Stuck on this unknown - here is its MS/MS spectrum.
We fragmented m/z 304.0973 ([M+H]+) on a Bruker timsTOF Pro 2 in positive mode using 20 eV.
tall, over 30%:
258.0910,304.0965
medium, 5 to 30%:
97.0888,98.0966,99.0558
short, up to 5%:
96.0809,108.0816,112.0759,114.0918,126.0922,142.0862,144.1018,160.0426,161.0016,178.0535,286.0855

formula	C11H17N3O5S
name	1-[(3-amino-5-methyl-1,2-oxazol-4-yl)sulfonyl]-2-ethylpyrrolidine-2-carboxylic acid
smiles	CCC1(C(=O)O)CCCN1S(=O)(=O)c1c(N)noc1C
